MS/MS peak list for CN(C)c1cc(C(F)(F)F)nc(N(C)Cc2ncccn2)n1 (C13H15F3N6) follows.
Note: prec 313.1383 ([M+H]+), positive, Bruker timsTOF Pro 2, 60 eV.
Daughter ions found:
Abundant (30-100%) at m/z 190.059 / 161.032 / 170.053 / 233.101 / 165.064 / 176.044 / 143.042 / 138.053 / 156.037 / 163.047.
Less abundant (5-30%) at m/z 81.045 / 150.043.
Ion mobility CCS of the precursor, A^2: 162.8
